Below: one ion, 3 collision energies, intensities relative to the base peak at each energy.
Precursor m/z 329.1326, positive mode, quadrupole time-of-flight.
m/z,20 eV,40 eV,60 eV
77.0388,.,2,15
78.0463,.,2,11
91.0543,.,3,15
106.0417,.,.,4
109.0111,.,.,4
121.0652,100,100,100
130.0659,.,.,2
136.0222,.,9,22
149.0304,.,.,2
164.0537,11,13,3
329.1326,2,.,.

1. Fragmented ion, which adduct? [M+H]+
2. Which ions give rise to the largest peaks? 164.0537 C9H10NS+; 136.0222 C7H6NS+; 121.0652 C8H9O+; 91.0543 C7H7+; 78.0463 C6H6+; 77.0388 C6H5+
3. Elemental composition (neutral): C18H20N2O2S
4. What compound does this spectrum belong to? 2-(3,4-dihydro-2H-1,4-benzothiazin-4-yl)-N-[(4-methoxyphenyl)methyl]acetamide
5. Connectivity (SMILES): COc1ccc(CNC(=O)CN2CCSc3ccccc32)cc1
